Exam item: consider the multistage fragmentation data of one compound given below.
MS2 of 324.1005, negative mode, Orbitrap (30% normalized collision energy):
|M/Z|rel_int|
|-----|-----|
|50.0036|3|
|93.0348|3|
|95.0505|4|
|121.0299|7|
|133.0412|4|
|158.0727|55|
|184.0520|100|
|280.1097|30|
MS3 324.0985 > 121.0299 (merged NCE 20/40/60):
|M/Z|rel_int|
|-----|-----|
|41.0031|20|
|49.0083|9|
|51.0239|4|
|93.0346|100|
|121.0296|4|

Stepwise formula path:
C17H14N3O4- -(C10H9N3O2)-> C7H5O2-
- By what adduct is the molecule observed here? [M-H]-
- Which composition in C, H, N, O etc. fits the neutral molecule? C17H15N3O4
- Write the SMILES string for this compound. n1(-c2cccc(NC(=O)Cc3ccc(C)o3)c2)ccc(C(=O)O)n1
